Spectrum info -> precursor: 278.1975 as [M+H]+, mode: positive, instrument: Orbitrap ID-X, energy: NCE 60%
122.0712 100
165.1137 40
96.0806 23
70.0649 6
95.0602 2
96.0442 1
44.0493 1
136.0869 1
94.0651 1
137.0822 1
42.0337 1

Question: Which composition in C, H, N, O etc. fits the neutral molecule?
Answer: C14H23N5O
Question: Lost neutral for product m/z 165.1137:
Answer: C6H11NO
Question: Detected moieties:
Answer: amide; tertiary amine; piperidine
Question: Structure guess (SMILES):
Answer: O=C(CN1CCC(c2ncn[nH]2)CC1)N1CCCCC1
